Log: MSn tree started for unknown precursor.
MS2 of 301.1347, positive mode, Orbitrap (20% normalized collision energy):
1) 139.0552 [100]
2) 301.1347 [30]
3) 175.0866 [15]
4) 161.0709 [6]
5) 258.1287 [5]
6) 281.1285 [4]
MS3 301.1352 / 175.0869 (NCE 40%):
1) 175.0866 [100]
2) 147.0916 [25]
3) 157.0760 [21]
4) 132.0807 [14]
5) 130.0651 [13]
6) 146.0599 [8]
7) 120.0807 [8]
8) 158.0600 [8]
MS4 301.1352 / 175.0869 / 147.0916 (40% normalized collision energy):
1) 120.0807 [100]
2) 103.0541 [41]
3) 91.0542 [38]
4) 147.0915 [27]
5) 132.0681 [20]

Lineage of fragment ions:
C17H18FN2O2+, minus C7H7FO gives C10H11N2O+, minus CO gives C9H11N2+
What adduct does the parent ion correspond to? [M+H]+. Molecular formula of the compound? C17H17FN2O2. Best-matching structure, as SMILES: COc1cccc(CNc2ccc3c(c2)C(=O)NCC3)c1F.
